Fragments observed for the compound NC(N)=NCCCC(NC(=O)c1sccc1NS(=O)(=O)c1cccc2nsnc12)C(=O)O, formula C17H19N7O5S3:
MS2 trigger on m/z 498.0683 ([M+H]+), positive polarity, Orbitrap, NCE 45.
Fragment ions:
44.0495  8 / 59.0477  9 / 60.0555  31 / 70.0650  48 / 86.0711  17 / 87.0789  42 / 99.0136  6 / 112.0868  17 / 115.0866  6 / 116.0705  28 / 130.0974  14 / 158.0923  23 / 175.1189  100 / 201.0981  19 / 259.9945  97 / 323.9564  24
